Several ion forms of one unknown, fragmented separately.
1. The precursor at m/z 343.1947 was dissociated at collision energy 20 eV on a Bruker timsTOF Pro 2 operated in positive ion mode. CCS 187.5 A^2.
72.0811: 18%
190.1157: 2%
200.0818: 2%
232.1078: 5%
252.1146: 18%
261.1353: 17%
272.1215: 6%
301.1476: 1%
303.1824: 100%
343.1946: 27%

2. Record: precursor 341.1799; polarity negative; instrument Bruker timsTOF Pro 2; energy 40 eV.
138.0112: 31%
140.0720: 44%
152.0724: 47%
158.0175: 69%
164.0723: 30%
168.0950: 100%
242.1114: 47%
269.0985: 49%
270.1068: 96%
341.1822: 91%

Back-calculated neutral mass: 342.1874 from 343.1947 as [M+H]+, 342.1872 from 341.1799 as [M-H]-.
formula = C16H24F2N4O2
fragments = from the [M-H]- precursor, 270.1068 C12H14F2N3O2-, 269.0985 C12H13F2N3O2-, 242.1114 C11H14F2N3O-, 158.0175 C5H2F2N3O-, 152.0724 C8H10NO2-
smiles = CC(C)N1CC(C(=O)Nc2cn(CC(C)C)nc2C(F)F)CC1=O
name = N-[3-(difluoromethyl)-1-(2-methylpropyl)-1H-pyrazol-4-yl]-5-oxo-1-(propan-2-yl)pyrrolidine-3-carboxamide
